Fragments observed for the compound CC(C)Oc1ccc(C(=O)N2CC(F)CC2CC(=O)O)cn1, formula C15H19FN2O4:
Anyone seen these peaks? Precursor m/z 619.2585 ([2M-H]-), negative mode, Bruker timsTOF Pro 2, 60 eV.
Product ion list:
pic 245.1295 intensité 1000 = C14H17N2O2- | pic 203.0822 intensité 190 = C11H11N2O2- | pic 187.0510 intensité 94 = C10H7N2O2- | pic 136.0763 intensité 58 = C8H10NO-
